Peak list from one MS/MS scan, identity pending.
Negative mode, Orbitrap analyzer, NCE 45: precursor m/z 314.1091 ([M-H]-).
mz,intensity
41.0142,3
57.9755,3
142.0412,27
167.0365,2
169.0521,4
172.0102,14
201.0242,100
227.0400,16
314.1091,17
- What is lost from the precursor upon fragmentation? C4H9NO (morpholine) to 227.0400
- From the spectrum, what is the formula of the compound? C15H17N5OS
- What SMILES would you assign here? c1cccc2[nH]c3nc(SCCN4CCOCC4)nnc3c12
